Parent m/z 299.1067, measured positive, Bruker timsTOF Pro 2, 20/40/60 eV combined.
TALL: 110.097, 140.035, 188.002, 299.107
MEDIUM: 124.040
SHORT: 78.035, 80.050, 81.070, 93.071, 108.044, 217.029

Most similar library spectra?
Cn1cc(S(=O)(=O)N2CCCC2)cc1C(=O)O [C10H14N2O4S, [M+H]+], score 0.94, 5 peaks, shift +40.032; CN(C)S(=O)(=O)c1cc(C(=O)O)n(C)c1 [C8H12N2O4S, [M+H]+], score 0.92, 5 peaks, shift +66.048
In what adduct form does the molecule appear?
[M+H]+
Which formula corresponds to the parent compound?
C13H18N2O4S
Best-matching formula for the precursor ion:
C13H19N2O4S+
From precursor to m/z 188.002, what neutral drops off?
C7H13N
Substructures:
carboxylic acid; sulfonamide; pyrrolidine
Please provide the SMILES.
Cn1cc(S(=O)(=O)N2CC3CCCC3C2)cc1C(=O)O
